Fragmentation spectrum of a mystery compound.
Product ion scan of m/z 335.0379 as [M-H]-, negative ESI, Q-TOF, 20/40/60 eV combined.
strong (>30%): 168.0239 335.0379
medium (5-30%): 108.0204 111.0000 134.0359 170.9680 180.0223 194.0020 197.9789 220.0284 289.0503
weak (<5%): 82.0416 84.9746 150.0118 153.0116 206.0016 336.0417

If [M-H]- is correct, the neutral compound is 335.0379 + 1.0073 = 336.0452 Da.
Accurate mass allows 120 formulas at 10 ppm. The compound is C14H13ClN4O2S (+1.2 ppm, 10 rings plus double bonds).
With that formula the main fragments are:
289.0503 C13H10ClN4O2-, loss of CH2S
197.9789 C8H5ClNOS-, loss of C6H7N3O
168.0239 C6H6N3OS-, loss of C8H6ClNO
134.0359 C6H4N3O-, loss of C8H8ClNOS
108.0204 C4H2N3O-, loss of C10H10ClNOS
Portions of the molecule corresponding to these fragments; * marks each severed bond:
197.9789 *SCN(*)C(=O)c1ccc(Cl)cc1
168.0239 *SCC(*)C(=O)Nc1cn[nH]c1
134.0359 *CC(*)C(=O)Nc1cn[nH]c1
108.0204 *C(=O)Nc1cn[nH]c1
Record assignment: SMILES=O=C(Nc1cn[nH]c1)C1CSCN1C(=O)c1ccc(Cl)cc1; formula=C14H13ClN4O2S
Be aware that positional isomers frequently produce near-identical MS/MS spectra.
